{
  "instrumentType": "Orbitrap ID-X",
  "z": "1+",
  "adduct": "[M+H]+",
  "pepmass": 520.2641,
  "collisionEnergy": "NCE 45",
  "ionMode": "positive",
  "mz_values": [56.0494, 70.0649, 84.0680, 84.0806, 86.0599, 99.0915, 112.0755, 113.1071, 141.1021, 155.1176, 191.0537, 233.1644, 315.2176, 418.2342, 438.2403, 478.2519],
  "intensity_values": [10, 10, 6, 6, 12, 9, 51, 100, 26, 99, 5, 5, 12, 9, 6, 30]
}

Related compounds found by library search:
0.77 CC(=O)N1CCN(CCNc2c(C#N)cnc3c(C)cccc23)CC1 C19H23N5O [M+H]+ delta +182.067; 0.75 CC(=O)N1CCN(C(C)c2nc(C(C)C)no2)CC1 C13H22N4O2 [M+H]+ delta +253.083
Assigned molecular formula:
C25H32F3N7O2
Which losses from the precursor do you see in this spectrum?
C2H2O (ketene) to 478.2519
Predicted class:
Organoheterocyclic compounds > Piperidines > Phenylpiperidines
Identify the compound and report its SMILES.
C1CN(C(C)=O)CCN1CCOc1ccc(C2CCN(C3=Nn4c(nnc4C(F)(F)F)CC3)CC2)cc1
